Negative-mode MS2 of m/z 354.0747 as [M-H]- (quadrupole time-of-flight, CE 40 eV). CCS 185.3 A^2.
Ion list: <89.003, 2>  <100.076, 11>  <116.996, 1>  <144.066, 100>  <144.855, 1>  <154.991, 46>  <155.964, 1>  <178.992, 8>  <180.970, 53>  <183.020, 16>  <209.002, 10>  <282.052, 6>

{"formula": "C16H18ClNO6", "smiles": "O=C(O)CC1CN(C(=O)Cc2cc(Cl)c3c(c2)OCCO3)CCO1", "name": "2-{4-[2-(8-chloro-2,3-dihydro-1,4-benzodioxin-6-yl)acetyl]morpholin-2-yl}acetic acid"}
